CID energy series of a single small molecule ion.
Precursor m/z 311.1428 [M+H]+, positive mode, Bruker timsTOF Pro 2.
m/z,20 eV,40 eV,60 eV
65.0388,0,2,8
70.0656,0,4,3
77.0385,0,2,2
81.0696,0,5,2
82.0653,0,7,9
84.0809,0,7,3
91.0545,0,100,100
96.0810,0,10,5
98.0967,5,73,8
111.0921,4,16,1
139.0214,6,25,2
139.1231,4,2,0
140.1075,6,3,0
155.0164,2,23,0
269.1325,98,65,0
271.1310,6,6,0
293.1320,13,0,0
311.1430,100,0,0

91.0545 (C7H7+) becomes the base peak at high energy, while 311.1430 (C15H23N2O3S+) holds that role at low energy.
Fragments: 293.1320 C15H21N2O2S+, 269.1325 C13H21N2O2S+, 155.0164 C7H7O2S+, 139.0214 C7H7OS+, 111.0921 C6H11N2+, 98.0967 C6H12N+, 96.0810 C6H10N+, 91.0545 C7H7+
Formula: C15H22N2O3S
Smiles: CC(=O)N1CCCC(CNS(=O)(=O)c2ccc(C)cc2)C1
